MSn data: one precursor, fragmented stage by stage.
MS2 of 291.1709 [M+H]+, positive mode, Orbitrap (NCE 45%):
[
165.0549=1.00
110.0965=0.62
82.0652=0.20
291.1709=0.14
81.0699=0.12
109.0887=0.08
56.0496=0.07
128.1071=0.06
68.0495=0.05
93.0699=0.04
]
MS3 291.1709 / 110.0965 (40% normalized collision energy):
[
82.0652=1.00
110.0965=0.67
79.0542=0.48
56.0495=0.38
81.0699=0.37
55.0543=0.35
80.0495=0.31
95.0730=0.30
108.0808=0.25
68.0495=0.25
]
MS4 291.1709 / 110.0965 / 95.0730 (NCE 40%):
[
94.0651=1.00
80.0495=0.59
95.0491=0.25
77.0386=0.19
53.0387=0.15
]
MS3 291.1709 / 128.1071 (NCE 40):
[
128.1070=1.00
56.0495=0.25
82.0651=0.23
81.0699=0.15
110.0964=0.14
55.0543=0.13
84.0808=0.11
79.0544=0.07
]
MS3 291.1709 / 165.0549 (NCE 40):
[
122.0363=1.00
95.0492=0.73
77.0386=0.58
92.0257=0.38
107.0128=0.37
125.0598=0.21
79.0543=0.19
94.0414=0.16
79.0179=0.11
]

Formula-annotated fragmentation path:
C16H23N2O3+, minus C9H11NO3 gives C7H12N+, minus CH3 gives C6H9N+
C16H23N2O3+, minus C7H14N2 gives C9H9O3+
{"formula": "C16H22N2O3", "name": "(S)-2,5-dimethoxy-N-(quinuclidin-3-yl)benzamide", "smiles": "COc1ccc(OC)c(C(=O)NC2CN3CCC2CC3)c1"}
